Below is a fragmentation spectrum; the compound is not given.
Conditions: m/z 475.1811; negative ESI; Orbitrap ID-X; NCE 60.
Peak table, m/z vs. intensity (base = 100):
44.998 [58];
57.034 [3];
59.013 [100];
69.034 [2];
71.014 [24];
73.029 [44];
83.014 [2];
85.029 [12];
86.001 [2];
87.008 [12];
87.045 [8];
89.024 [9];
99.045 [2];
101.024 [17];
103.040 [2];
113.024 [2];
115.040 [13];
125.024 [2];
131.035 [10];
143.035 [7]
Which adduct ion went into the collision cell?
[M+HCOO]-
Formula:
C20H30O10
Moieties:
alcohol, glycoside, benzene ring
Tentative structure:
CC1OC(OCC2OC(OCCc3ccccc3)C(O)C(O)C2O)C(O)C(O)C1O
Any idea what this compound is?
2-Phenylethyl D-rutinoside
